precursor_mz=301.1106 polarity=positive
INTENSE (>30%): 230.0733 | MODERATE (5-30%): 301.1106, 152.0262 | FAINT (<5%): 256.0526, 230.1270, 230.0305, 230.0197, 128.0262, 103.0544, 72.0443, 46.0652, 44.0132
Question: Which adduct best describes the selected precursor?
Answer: [M+H]+
Question: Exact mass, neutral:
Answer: 300.1029
Question: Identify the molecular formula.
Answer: C17H17ClN2O
Question: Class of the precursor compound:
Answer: Organoheterocyclic compounds > Benzoxazines
Question: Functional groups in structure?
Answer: aniline nitrogen, benzene ring, aryl chloride
Question: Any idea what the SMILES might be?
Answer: CCN=C1Nc2ccc(Cl)cc2C(C)(c2ccccc2)O1
Question: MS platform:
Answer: Orbitrap ID-X
Question: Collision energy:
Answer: NCE 20%
